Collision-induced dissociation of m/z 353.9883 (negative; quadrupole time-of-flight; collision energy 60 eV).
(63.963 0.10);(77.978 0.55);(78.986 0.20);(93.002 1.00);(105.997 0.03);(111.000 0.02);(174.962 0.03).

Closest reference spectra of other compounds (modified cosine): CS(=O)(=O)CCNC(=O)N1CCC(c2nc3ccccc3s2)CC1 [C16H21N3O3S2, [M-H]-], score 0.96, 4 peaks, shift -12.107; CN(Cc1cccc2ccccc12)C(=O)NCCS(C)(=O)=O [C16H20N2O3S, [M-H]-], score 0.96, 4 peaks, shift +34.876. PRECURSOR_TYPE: [M-H]-. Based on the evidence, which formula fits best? C11H14ClNO6S2. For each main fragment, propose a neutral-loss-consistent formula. 105.997 C2H4NO2S-, 93.002 C2H5O2S-, 78.986 CH3O2S-, 77.978 CH2O2S-, 63.963 O2S-. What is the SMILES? CC(CS(C)(=O)=O)NS(=O)(=O)c1cc(Cl)cc(C(=O)O)c1.
